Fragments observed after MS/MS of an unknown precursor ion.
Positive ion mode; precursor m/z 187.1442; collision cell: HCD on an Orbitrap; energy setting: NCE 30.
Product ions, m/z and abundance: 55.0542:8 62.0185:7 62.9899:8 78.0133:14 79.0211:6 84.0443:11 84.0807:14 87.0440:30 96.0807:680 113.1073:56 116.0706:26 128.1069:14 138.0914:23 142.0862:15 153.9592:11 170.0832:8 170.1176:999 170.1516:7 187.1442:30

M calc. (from [M+H]+): 187.1442 - 1.0073 = 186.1369 Da
Of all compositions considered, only C9H18N2O2 agrees within 5 ppm (error +0.5 ppm, RDBE 2).
Product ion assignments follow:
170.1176 C9H16NO2+, loss of ammonia (H3N)
113.1073 C6H13N2+, loss of C3H6O2 (methyl acetate or propionic acid)
96.0807 C6H10N+, loss of C3H9NO2
87.0440 C4H7O2+, loss of C5H12N2
Fragment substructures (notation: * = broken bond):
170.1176 *C1CCCN(CCC(=O)OC)C1
113.1073 *CN1CCCC(N)C1
96.0807 *CN1CCCC(*)C1
87.0440 *CCC(=O)OC
So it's COC(=O)CCN1CCCC(N)C1, which fits C9H18N2O2.
